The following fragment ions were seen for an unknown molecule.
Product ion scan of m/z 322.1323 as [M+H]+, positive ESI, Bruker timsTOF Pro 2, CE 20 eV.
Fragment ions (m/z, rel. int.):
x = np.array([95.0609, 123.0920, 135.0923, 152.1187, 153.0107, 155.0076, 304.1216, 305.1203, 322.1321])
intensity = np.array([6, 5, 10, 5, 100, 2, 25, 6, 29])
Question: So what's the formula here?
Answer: C16H20ClN3O2
Question: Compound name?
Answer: 2-chloro-N-{3-hydroxy-2-[(1-methyl-1H-pyrazol-4-yl)methyl]propyl}-4-methylbenzamide
Question: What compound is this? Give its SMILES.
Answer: Cc1ccc(C(=O)NCC(CO)Cc2cnn(C)c2)c(Cl)c1
